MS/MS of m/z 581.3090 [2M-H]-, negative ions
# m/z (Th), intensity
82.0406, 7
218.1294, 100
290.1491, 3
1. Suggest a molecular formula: C15H21N3O3
2. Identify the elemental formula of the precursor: C30H41N6O6-
3. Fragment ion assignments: 290.1491 C15H20N3O3-; 218.1294 C12H16N3O-; 82.0406 C3H4N3-
4. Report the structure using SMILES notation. CC1CC2CC2CC1C(=O)Nc1ccn(CCC(=O)O)n1
5. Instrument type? Bruker timsTOF Pro 2
6. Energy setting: 60 eV
7. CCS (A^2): 242.7
